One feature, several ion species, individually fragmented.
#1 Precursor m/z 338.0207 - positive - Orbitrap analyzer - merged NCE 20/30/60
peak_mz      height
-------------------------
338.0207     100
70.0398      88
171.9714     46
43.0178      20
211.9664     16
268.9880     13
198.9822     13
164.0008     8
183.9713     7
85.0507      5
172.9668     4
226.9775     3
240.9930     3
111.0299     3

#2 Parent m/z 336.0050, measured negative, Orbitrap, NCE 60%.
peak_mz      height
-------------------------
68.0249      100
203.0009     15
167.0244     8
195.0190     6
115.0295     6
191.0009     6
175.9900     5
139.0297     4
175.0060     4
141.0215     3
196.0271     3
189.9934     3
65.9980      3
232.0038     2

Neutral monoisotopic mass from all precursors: 337.0134 from 338.0207 as [M+H]+; 337.0123 from 336.0050 as [M-H]-.
formula	C13H9Cl2N5O2
fragments	from the [M-H]- precursor, 203.0009 C10H4ClN2O-; 195.0190 C11H3N2O2-; 175.9900 C9H3ClNO-; 68.0249 C2H2N3-
smiles	Cc1onc(-c2c(Cl)cccc2Cl)c1C(=O)Nn1cnnc1
